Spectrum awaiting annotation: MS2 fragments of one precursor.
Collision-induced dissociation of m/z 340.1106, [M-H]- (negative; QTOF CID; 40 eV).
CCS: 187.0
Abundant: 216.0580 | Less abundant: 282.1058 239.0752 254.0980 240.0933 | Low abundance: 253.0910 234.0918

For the [M-H]- case the neutral comes to 340.1106 + 1.0073 = 341.1179 Da.
Formula: C18H16FN3O3, +0.9 ppm, RDBE 12 (one of 63 candidates at 10 ppm).
Reading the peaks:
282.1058 C16H13FN3O-, loss of C2H2O2
240.0933 C14H11FN3-, loss of C4H4O3
216.0580 C11H7FN3O-, loss of C7H8O2
Explained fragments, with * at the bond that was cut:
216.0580 *C(=O)Nc1cc(-c2cc(C)ccc2F)n[nH]1
Spectrum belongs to N-[3-(2-fluoro-5-methylphenyl)-1H-pyrazol-5-yl]-4H,6H,7H-furo[3,4-c]pyran-1-carboxamide (C18H16FN3O3); structure given as Cc1ccc(F)c(-c2cc(NC(=O)c3occ4c3CCOC4)[nH]n2)c1.
